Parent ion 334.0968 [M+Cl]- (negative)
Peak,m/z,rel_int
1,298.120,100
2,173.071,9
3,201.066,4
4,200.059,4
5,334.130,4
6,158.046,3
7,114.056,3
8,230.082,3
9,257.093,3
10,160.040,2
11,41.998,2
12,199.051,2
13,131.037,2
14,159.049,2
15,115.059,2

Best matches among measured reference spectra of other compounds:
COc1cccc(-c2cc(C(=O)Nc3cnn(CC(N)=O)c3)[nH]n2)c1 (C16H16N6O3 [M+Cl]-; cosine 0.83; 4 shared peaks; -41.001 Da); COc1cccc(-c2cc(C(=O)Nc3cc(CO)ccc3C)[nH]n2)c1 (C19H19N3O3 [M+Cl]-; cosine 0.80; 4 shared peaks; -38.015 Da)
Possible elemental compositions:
C16H17N3O3 (+1.4 ppm), C12H21F3NO2P (+4.0 ppm), C15H22ClNO3 (-4.8 ppm); 16 CHNOPSFCl formulas within 5 ppm
Formula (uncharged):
C16H17N3O3
Top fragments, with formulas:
298.120 C16H16N3O3-, 201.066 C11H9N2O2-, 173.071 C10H9N2O-
What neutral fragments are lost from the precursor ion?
ClH (hydrogen chloride) to 298.120
Detected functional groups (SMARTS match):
amide, lactam, benzene ring
Resolved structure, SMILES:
Cc1noc(-c2ccccc2)c1NC(=O)C1CCNC(=O)C1
Instrument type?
Orbitrap ID-X
Which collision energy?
NCE 15/20/60 merged
